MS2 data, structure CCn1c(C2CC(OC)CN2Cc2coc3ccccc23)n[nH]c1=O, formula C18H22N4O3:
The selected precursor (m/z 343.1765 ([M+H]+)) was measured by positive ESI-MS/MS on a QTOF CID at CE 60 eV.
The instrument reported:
#Ion m/z  Height
131.050  1000
103.055  335
77.039  160
Ion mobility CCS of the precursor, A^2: 179.6
